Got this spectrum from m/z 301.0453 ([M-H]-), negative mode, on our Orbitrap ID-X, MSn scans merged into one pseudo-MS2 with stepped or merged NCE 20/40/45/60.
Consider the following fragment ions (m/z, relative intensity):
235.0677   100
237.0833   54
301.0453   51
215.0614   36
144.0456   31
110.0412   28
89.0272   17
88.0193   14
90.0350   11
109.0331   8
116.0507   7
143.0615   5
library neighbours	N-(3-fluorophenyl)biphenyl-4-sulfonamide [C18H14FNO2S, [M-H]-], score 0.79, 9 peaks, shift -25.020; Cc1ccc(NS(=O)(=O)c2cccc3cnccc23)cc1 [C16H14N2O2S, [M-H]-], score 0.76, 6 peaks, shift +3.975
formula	C15H11FN2O2S
rdbe	11
smiles	O=S(=O)(Nc1cccc(F)c1)c1ccc2ncccc2c1
